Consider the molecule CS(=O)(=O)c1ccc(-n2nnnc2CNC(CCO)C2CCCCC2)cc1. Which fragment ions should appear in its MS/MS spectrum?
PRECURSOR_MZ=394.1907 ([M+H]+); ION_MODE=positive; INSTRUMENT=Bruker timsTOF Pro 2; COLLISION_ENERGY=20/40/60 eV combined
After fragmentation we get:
mz,intensity
79.0553,2
81.0711,12
88.0769,5
95.0866,11
123.1177,4
126.1287,100
131.0610,4
170.1545,55
209.0384,2
394.1915,5
